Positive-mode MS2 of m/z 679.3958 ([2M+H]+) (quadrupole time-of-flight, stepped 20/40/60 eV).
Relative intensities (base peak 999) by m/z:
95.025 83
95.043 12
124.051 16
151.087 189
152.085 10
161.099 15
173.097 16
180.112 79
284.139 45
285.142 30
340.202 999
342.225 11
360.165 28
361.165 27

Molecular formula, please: C20H25N3O2
Main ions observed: 340.202 C20H26N3O2+, 151.087 C8H11N2O+, 95.025 C4H3N2O+
Annotation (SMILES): COc1ccc(C2=CCN(C(=O)c3cnn(C(C)(C)C)c3)CC2)cc1
